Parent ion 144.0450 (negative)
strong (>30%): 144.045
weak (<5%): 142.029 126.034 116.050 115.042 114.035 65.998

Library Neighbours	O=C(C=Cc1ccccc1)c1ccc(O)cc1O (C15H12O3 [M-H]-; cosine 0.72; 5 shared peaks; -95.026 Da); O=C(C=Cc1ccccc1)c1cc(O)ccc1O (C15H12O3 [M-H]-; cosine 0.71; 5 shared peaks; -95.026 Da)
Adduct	[M-H]-
Formula	C9H7NO
Fragments	126.034 C9H4N-
Class	Indoles and derivatives / Indoles
Np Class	Alkaloids > Tryptophan alkaloids
Smiles	O=Cc1c[nH]c2ccccc12
Name	INDOLE-3-CARBOXALDEHYDE
Reported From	Isatis tinctoria, Taraxacum mongolicum and 17 more
Instrument	Orbitrap ID-X
Collision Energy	NCE 20/60 merged
